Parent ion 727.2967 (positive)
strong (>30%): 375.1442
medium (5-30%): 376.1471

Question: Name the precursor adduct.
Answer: [2M+Na]+
Question: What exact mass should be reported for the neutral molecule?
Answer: 352.1535
Question: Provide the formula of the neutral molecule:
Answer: C19H20N4O3
Question: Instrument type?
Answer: Bruker timsTOF Pro 2
Question: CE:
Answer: 20 eV
Question: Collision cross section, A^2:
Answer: 272.9
